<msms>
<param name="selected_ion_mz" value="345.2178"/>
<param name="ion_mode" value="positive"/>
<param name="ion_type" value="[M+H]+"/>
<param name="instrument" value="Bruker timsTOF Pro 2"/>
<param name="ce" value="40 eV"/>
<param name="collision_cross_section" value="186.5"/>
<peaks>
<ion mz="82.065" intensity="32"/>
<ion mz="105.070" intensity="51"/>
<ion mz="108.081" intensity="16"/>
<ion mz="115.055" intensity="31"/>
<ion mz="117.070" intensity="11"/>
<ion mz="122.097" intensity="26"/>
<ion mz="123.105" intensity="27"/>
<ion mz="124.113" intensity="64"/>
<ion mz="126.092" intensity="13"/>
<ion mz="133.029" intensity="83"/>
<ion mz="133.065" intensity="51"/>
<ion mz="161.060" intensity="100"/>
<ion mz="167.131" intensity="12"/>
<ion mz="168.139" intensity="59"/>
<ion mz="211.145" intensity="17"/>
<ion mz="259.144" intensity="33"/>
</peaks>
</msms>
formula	C20H28N2O3
smiles	C=CCOc1ccccc1C(=O)NC1CCN(C2CCOCC2)CC1
